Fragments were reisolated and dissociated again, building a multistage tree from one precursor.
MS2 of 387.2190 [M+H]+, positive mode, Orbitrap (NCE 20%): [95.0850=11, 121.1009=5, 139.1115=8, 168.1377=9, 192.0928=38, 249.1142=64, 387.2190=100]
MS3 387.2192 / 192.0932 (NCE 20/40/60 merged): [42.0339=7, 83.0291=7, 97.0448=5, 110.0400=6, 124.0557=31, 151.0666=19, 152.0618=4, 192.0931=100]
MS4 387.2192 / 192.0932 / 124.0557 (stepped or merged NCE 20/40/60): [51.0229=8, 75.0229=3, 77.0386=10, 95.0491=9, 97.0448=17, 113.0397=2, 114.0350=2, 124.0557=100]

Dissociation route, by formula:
C21H28FN4O2+, minus C11H17NO2 gives C10H11FN3+
{"formula": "C21H27FN4O2", "smiles": "Cc1cc(NC(=O)CNC2CCCC23CCOCC3)n(-c2ccc(F)cc2)n1"}
